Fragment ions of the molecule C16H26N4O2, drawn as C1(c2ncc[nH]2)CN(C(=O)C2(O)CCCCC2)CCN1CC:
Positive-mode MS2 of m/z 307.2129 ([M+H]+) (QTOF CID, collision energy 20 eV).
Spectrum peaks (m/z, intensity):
69.0448 [0.03] (C3H5N2+)
113.1075 [0.08] (C6H13N2+)
181.1448 [0.08] (C9H17N4+)
209.1403 [0.02] (C10H17N4O+)
221.1652 [0.14] (C13H21N2O+)
239.1760 [1.00] (C13H23N2O2+)
307.2135 [0.44] (C16H27N4O2+)
Ion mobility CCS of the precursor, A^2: 170.9
